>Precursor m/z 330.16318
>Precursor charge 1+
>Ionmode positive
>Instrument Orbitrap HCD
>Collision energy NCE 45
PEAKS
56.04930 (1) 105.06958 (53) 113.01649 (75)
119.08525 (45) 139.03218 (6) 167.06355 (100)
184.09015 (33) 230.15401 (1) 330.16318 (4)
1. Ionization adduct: [M+H]+
2. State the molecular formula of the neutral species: C18H23N3OS
3. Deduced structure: C1CC(NC(=O)CCc2ccccc2C)CCN1c1nccs1
